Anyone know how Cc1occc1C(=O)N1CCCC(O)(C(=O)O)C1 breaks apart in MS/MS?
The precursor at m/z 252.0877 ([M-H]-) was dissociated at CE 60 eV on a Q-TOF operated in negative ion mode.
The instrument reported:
mz[81.0344]=100 = C5H5O-, mz[96.0464]=34 = C5H6NO-, mz[98.0614]=29 = C5H8NO-, mz[107.0371]=29, mz[108.0455]=96 = C6H6NO-, mz[120.0456]=34 = C7H6NO-, mz[124.0396]=48 = C6H6NO2-, mz[140.0717]=29 = C7H10NO2-
